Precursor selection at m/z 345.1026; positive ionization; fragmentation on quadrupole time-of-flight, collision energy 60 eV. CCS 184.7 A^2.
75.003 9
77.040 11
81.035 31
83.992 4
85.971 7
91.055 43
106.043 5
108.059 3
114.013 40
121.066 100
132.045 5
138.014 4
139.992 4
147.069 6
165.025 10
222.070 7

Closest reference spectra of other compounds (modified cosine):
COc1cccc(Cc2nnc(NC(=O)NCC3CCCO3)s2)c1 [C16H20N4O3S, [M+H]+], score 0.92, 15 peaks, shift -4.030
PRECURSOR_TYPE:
[M+H]+
Candidate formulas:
C13H23ClFO5P (-0.7 ppm), C16H16N4O3S (+2.9 ppm), C18H14F2N2O3 (-5.6 ppm); 95 CHNOPSFCl formulas within 10 ppm
Assigned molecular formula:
C16H16N4O3S
What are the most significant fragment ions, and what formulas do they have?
222.070 C10H12N3OS+, 139.992 C4H2N3OS+, 121.066 C8H9O+, 114.013 C3H4N3S+, 91.055 C7H7+, 83.992 C3H2NS+, 81.035 C5H5O+, 77.040 C6H5+
Molecular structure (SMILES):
o1cccc1CNC(=O)Nc1nnc(Cc2cccc(OC)c2)s1
